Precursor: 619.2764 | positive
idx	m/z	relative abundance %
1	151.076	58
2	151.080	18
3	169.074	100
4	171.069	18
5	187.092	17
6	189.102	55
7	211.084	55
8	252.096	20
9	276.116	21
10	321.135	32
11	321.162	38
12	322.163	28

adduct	[2M+Na]+
neutral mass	298.1430
formula	C16H18N4O2
groups	lactam, aniline nitrogen, benzene ring
smiles	CC1CC(=O)Nc2ccccc2N1Cc1nc(C2CC2)no1
instrument	Bruker timsTOF Pro 2
collision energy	60 eV
ccs	241.0
